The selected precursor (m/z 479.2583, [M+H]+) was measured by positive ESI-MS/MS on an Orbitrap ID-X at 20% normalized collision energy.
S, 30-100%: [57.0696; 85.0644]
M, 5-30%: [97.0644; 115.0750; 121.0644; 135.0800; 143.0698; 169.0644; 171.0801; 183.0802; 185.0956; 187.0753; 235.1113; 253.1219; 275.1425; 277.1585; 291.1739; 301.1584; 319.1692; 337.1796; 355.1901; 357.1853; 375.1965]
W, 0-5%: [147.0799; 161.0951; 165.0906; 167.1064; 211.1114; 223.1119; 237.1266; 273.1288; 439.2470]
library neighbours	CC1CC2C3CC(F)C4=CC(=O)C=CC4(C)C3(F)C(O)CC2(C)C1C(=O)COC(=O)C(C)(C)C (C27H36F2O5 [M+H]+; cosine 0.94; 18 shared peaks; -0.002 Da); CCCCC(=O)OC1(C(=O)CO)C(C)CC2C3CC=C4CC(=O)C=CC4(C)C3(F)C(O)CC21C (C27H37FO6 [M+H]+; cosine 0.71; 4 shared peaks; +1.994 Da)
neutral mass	478.2531
formula	C27H36F2O5
class	Steroids and steroid derivatives / Pregnane steroids
smiles	OC1CC2(C)C(CC(C)C2C(=O)COC(=O)CCCC)C2CC(F)C3=CC(=O)C=CC3(C)C12F
name	diflucortolone valerate
